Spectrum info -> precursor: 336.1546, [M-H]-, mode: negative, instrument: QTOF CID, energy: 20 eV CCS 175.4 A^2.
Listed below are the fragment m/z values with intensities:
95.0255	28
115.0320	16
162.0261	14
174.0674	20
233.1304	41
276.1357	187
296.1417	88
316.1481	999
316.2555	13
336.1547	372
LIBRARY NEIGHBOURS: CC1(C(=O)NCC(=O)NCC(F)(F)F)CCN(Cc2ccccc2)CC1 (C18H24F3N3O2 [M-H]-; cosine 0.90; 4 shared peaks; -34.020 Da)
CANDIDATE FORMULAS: C14H22F3N3O3 (+1.6 ppm), C15H29FNO2PS (-6.5 ppm), C10H18F3N9O (+9.6 ppm); 37 CHNOPSFCl formulas within 10 ppm
FORMULA: C14H22F3N3O3
PRECURSOR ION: C14H21F3N3O3-
FRAGMENTS: 316.1481 C14H20F2N3O3-, 296.1417 C14H19FN3O3-, 276.1357 C14H18N3O3-
GROUPS: amide; pyrrolidine; trifluoromethyl
SMILES: CC(C)(C)C(=O)N1CCCC1C(=O)NCC(=O)NCC(F)(F)F
